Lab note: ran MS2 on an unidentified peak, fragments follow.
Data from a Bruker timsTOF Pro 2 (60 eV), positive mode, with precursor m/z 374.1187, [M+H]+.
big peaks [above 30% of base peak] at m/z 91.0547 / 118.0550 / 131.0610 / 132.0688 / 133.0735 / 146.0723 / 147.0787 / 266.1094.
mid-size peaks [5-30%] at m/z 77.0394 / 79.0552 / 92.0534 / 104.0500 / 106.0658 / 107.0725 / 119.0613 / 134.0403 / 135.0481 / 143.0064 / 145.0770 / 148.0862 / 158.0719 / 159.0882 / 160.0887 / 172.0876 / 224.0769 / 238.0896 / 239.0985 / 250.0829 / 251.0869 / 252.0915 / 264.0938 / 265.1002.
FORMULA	C18H17ClFN5O
SMILES	Cc1ccc(-n2nnnc2N2CCOC(c3ccc(F)cc3Cl)C2)cc1
